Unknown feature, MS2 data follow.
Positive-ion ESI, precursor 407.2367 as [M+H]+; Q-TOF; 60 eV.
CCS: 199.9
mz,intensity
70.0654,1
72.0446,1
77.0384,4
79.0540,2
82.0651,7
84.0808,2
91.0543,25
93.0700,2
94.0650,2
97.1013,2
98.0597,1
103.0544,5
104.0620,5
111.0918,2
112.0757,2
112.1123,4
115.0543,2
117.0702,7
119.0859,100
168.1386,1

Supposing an [M+H]+ ion, M works out to 407.2367 - 1.0073 = 406.2294 Da.
formula_candidates=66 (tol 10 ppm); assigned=C22H34N2O3S; error=+1.0 ppm; rdbe=7
Main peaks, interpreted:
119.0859 C9H11+, loss of C13H24N2O3S
117.0702 C9H9+, loss of C13H26N2O3S
112.1123 C7H14N+, loss of C15H21NO3S
104.0620 C8H8+, loss of C14H27N2O3S
103.0544 C8H7+, loss of C14H28N2O3S
82.0651 C5H8N+, loss of C17H27NO3S
77.0384 C6H5+, loss of C16H30N2O3S; phenyl
The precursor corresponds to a C22H34N2O3S species with structure Cc1cc(C)c(S(=O)(=O)N2CCC(C(=O)NC3CCCCCC3)CC2)c(C)c1.
